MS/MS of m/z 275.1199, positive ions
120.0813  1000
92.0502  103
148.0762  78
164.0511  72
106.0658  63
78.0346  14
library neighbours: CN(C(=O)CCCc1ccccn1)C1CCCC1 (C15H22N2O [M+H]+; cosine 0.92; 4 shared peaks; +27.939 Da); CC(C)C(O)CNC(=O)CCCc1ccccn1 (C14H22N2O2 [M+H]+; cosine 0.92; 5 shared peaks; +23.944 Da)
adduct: [M+H]+
neutral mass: 274.1118
candidate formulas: C15H15FN2O2 (+3.2 ppm), C10H21F2O4P (-7.0 ppm), C11H21ClF2O3 (-7.7 ppm), C10H15F5N2O (+7.9 ppm); 24 CHNOPSFCl formulas within 10 ppm
formula: C15H15FN2O2
smiles: C(CCc1ccccn1)C(=O)Nc1cc(F)ccc1O
instrument: Bruker timsTOF Pro 2
collision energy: 40 eV
ccs: 164.8
